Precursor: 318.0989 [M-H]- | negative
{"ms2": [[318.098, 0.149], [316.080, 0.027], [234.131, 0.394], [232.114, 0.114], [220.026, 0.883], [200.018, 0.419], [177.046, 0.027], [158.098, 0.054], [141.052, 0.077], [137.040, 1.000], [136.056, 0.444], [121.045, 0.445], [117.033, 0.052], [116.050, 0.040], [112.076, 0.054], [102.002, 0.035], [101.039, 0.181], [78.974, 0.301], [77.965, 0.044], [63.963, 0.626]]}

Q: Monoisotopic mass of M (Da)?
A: 319.1054
Q: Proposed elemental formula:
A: C14H19F2NO3S
Q: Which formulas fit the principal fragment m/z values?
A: 220.026 C8H8F2NO2S-; 200.018 C8H7FNO2S-; 141.052 C8H7F2-; 121.045 C8H6F-; 112.076 C6H10NO-; 101.039 C8H5-; 78.974 HNO2S-; 63.963 O2S-
Q: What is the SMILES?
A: O=S(=O)(Cc1ccc(C(F)F)cc1)NC1CCCCC1O
Q: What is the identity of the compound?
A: 1-[4-(difluoromethyl)phenyl]-N-[(1R,2R)-2-hydroxycyclohexyl]methanesulfonamide
Q: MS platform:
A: Bruker timsTOF Pro 2
Q: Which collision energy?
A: 40 eV
Q: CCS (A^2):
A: 171.6
